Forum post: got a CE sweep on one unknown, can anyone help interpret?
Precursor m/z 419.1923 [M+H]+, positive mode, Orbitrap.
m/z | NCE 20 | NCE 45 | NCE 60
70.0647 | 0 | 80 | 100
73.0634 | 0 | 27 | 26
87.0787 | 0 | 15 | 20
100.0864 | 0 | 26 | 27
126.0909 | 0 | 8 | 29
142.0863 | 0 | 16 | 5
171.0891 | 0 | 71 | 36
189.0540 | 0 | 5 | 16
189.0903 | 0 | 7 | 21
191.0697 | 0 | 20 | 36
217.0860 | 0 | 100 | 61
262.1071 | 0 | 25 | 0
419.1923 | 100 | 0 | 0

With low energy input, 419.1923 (C20H27N4O6+) is the prominent product ion; with high energy input, 70.0647 (C4H8N+) is.
Fragments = 262.1071 C14H16NO4+, 217.0860 C13H13O3+, 191.0697 C11H11O3+, 189.0903 C12H13O2+, 189.0540 C11H9O3+, 171.0891 C8H13NO3+, 142.0863 C7H12NO2+, 126.0909 C7H12NO+
Formula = C20H26N4O6
Name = EiM08-08824
Smiles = CCc1cc(=O)oc2cc(OC(C)C(=O)NC(CCCN=C(N)N)C(=O)O)ccc12
